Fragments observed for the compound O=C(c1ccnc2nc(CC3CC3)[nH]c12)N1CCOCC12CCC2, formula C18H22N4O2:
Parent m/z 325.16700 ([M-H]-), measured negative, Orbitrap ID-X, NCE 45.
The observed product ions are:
Big peaks, > 30 % | 172.08736 [C10H10N3-] 216.07710 [C11H10N3O2-] 297.13516 [C16H17N4O2-] 325.16708 [C18H21N4O2-]
Mid-size peaks, 5–30 % | 131.04834 [C7H5N3-] 171.07968 [C10H9N3-] 214.09798 [C12H12N3O-] 251.12970 [C15H15N4-] 253.10889 [C14H13N4O-] 267.12448 [C15H15N4O-] 269.14023 [C15H17N4O-] 279.12445 [C16H15N4O-]
